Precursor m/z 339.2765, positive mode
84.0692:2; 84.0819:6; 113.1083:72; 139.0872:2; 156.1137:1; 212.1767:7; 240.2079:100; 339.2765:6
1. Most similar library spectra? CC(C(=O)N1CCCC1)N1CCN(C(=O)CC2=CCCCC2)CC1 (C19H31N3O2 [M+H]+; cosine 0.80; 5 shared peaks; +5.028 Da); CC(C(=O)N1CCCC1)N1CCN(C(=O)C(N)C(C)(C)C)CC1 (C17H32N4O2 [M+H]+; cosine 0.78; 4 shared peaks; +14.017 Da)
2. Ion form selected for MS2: [M+H]+
3. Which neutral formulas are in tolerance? C15H35FN4O3 (-0.3 ppm), C18H34N4O2 (+3.1 ppm), C13H35ClN8 (+5.6 ppm), C13H32F2N8 (-7.6 ppm), C23H34N2 (-8.8 ppm); 7 CHNOPSFCl formulas within 10 ppm
4. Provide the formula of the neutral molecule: C18H34N4O2
5. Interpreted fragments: 240.2079 C13H26N3O+, 212.1767 C11H22N3O+, 113.1083 C6H13N2+
6. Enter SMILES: CC(C(=O)N1CCCCCC1)N1CCN(C(=O)NC(C)(C)C)CC1
7. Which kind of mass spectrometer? Bruker timsTOF Pro 2
8. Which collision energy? 20/40/60 eV combined
9. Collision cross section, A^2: 192.6
